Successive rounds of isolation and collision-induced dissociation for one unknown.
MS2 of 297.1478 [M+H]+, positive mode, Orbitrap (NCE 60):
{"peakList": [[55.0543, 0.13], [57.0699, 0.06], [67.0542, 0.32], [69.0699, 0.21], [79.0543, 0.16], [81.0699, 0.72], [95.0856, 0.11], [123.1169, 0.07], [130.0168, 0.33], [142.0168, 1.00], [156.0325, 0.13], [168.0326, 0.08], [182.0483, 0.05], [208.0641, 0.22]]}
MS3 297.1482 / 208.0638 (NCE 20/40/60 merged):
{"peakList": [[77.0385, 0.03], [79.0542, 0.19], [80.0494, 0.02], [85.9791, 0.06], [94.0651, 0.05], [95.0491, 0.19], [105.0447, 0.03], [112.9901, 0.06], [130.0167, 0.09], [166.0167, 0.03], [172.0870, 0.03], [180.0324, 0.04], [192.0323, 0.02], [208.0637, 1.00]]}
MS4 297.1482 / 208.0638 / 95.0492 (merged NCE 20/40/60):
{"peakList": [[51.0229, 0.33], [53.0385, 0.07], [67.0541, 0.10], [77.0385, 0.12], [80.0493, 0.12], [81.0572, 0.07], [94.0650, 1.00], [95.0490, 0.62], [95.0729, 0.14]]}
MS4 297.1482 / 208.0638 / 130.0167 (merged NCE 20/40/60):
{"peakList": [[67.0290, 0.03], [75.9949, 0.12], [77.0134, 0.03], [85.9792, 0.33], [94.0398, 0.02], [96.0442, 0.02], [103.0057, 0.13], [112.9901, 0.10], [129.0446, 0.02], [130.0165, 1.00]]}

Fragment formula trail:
C14H22ClN4O+, minus C4H11NO gives C10H11ClN3+, minus C6H6 gives C4H5ClN3+
formula: C14H21ClN4O
smiles: CC(C)(CC1CCCN(c2ncncc2Cl)C1)C(N)=O
name: 3-[1-(5-chloropyrimidin-4-yl)piperidin-3-yl]-2,2-dimethylpropanamide
